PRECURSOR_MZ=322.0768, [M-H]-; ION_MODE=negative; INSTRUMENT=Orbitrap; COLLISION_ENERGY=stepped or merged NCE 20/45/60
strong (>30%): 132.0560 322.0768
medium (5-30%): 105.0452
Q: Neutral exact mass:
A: 323.0841
Q: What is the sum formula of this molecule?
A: C16H13N5OS
Q: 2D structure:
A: Cc1cn2nc(C(=O)Nc3nc4c(C)cccc4s3)ccc2n1
Q: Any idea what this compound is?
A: 2-methyl-N-(4-methyl-1,3-benzothiazol-2-yl)imidazo[1,2-b]pyridazine-6-carboxamide
